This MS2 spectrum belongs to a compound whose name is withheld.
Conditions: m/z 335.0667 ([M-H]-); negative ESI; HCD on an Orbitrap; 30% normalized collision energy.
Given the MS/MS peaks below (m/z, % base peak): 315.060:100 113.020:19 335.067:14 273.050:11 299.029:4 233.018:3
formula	C16H14F2N2O2S
smiles	CC1(C)CC(=O)c2sc(NC(=O)c3c(F)cccc3F)nc2C1
